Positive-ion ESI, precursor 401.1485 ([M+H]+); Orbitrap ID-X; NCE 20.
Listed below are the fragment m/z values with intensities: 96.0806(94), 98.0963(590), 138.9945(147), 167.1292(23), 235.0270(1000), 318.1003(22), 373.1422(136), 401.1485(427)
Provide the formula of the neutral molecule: C19H21ClN6O2. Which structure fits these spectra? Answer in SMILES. c1(-c2nnc(CCC(=O)N3CCC(Cn4ccnn4)CC3)o2)ccc(Cl)cc1.
